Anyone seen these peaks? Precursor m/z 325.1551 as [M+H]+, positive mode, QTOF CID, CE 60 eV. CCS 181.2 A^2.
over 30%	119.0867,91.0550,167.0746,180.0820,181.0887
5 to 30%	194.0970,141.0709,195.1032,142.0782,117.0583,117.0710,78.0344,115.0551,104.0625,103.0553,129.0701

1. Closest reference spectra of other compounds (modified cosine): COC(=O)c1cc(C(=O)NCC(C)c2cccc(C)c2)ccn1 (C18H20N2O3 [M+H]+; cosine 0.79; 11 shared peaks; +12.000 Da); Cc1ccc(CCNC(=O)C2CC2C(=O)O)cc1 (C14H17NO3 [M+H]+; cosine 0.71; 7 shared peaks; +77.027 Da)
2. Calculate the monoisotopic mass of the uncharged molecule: 324.1474
3. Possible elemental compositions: C19H20N2O3 (+1.3 ppm), C17H22F2N2S (+2.0 ppm), C12H17FN8O2 (+6.1 ppm); 42 CHNOPSFCl formulas within 10 ppm
4. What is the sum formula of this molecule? C19H20N2O3
5. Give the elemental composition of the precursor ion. C19H21N2O3+
6. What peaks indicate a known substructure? 91.0550 = benzyl/tropylium
7. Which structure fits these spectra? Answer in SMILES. C1CC1N(Cc1ccc(C)c(C)c1)C(=O)c1cc(C(=O)O)ccn1
8. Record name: 2-{cyclopropyl[(3,4-dimethylphenyl)methyl]carbamoyl}pyridine-4-carboxylic acid
